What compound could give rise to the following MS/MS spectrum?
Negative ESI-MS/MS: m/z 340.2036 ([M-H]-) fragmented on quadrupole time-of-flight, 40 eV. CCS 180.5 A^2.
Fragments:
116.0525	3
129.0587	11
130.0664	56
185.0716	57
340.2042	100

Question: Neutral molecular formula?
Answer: C20H27N3O2
Question: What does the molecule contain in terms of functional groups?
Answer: urea, benzene ring, indole, piperidine
Question: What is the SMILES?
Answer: O=C(NCCc1ccc2[nH]ccc2c1)N1CCCC2(CCOCC2)C1
